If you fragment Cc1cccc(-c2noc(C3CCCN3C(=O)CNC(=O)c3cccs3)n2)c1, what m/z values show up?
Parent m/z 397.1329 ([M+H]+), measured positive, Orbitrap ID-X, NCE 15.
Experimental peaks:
mz INTENSITY assignment
70.065 100 C4H8N+
230.129 70 C13H16N3O+
168.011 12 C7H6NO2S+
397.133 4 C20H21N4O3S+
140.016 2 C6H6NOS+
